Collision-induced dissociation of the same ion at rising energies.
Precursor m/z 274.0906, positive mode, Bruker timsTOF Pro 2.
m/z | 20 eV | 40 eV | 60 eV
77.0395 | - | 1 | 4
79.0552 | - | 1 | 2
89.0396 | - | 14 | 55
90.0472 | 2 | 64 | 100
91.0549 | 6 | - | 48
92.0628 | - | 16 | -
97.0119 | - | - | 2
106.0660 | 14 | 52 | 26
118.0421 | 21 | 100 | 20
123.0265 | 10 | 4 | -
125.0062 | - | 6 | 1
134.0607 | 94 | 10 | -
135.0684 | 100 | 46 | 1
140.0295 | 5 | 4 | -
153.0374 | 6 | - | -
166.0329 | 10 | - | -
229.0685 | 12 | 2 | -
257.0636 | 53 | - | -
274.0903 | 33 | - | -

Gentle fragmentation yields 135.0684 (C8H9NO+) as the main ion, while stronger fragmentation makes 90.0472 (C7H6+) the main ion.
ADDUCT	[M+H]+
FRAGMENTS	257.0636 C15H13O2S+, 229.0685 C14H13OS+, 166.0329 C8H8NOS+, 135.0684 C8H9NO+, 134.0607 C8H8NO+, 118.0421 C8H6O+, 106.0660 C7H8N+, 92.0628 C7H8+
FORMULA	C15H15NO2S
SMILES	c1cc(CSc2ccc(OC)cc2)ccc1C(N)=O
